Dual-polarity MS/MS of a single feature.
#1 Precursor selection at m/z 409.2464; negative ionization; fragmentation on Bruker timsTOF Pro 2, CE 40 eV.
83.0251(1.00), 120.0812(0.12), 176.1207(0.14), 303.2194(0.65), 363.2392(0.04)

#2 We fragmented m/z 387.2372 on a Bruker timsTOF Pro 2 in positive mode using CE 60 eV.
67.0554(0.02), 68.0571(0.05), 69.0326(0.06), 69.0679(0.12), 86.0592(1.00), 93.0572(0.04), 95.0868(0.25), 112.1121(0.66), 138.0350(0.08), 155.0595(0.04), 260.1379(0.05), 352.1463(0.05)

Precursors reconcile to 364.2482 from 409.2464 as [M+HCOO]-, 364.2480 from 387.2372 as [M+Na]+.
So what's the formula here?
C19H32N4O3
Fragment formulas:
from the [M+HCOO]- precursor, 363.2392 C19H31N4O3-; 303.2194 C17H27N4O-; 176.1207 C10H14N3-; 120.0812 C8H10N-; 83.0251 C3H3N2O-
Annotated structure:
C1CCCCC(NC(=O)CCCNC(=O)C(C)(C)C)(c2noc(C)n2)C1
Which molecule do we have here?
4-(2,2-dimethylpropanamido)-N-[1-(5-methyl-1,2,4-oxadiazol-3-yl)cycloheptyl]butanamide
